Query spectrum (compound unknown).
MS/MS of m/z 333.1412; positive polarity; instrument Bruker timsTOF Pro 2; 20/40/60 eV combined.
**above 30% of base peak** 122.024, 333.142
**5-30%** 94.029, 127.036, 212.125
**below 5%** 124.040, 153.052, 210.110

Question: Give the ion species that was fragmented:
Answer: [M+H]+
Question: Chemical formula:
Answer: C18H18F2N2O2
Question: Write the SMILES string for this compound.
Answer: O=C(c1ccc(O)nc1)N1CCC(Cc2cccc(F)c2F)CC1
